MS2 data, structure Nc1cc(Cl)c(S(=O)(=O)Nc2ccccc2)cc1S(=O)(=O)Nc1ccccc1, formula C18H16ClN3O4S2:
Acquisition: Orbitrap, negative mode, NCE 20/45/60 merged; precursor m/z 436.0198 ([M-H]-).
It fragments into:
63.962 (4), 88.018 (15), 91.042 (8), 92.050 (68), 112.985 (10), 127.990 (6), 155.003 (5), 155.985 (34), 156.011 (23), 180.068 (15), 195.055 (5), 244.030 (12), 280.007 (100), 280.043 (3), 281.015 (3), 288.112 (5), 436.018 (51)
